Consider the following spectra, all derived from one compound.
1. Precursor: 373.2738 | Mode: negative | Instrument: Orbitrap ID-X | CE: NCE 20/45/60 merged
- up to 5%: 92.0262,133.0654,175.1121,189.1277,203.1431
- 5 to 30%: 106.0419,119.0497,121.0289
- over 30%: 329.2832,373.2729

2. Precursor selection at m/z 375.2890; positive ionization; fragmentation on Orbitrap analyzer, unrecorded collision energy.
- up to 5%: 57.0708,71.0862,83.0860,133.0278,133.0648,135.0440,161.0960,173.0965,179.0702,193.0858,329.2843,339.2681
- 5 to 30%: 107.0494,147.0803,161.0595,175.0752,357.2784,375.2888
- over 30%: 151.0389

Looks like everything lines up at 374.2811 from 373.2738 as [M-H]-, 374.2817 from 375.2890 as [M+H]+ neutral.
Question: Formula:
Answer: C24H38O3
Question: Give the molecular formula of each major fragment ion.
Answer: from the [M-H]- precursor, 329.2832 C23H37O-; 189.1277 C13H17O-; 121.0289 C7H5O2-; 119.0497 C8H7O-; 106.0419 C7H6O-
Question: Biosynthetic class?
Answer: Polyketides > Aromatic polyketides > Catechols with side chains
Question: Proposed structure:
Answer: CCCCCCC=CCCCCCCCCCc1cccc(O)c1C(=O)O
Question: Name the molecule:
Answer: Ginkgolic acid C17:1
Question: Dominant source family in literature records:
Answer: Ginkgoaceae
